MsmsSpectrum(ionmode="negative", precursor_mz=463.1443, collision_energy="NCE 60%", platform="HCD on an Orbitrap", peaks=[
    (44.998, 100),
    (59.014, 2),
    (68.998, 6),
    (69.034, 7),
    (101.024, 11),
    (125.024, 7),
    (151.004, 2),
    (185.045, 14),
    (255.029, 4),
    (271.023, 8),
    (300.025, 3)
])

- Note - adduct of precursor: [M+HCOO]-
- Monoisotopic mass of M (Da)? 418.1475
- Which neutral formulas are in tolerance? C15H23F5N4O2S (-0.2 ppm), C20H26ClF3N2S (+0.9 ppm), C10H24ClF5N8S (+1.8 ppm), C18H26O11 (-3.4 ppm), C17H33Cl2O5P (+4.4 ppm); 91 CHNOPSFCl formulas within 5 ppm
- Formula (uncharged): C18H26O11
- Candidate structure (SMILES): CC=C1C(OC2OC(CO)C(O)C(O)C2O)OC=C(C(=O)OC)C1CC(=O)OC
- Common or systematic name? oleoside dimethyl ester
